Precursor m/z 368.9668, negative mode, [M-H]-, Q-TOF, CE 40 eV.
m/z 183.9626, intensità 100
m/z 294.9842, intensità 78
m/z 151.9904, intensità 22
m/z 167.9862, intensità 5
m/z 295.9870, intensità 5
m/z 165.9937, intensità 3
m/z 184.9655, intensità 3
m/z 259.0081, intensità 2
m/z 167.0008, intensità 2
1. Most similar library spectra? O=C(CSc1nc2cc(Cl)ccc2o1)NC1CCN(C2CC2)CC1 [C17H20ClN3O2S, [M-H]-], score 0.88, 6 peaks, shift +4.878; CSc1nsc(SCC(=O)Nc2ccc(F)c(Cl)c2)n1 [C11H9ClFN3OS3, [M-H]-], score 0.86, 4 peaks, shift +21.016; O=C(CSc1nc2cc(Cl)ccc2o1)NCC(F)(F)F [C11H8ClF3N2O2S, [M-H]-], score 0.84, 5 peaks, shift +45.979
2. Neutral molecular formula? C15H9Cl2FN2O2S
3. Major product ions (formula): 183.9626 C7H3ClNOS-; 151.9904 C7H3ClNO-
4. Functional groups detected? amide; thioether; benzene ring; aryl fluoride; aryl chloride
5. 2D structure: O=C(CSc1nc2cc(Cl)ccc2o1)Nc1ccc(F)cc1Cl
6. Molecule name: 2-[(5-chloro-1,3-benzoxazol-2-yl)sulfanyl]-N-(2-chloro-4-fluorophenyl)acetamide
